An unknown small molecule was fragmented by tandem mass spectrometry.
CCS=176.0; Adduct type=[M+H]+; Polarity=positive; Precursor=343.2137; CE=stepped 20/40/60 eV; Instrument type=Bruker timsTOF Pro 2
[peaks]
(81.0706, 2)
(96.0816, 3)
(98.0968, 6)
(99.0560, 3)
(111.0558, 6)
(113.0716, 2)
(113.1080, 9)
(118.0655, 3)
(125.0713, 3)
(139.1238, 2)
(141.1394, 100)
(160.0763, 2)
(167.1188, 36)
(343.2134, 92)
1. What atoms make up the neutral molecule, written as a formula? C19H26N4O2
2. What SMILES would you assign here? C1(=O)CC(CNC(=O)N2CCC3CCC(C2)N3C)c2ccccc2N1
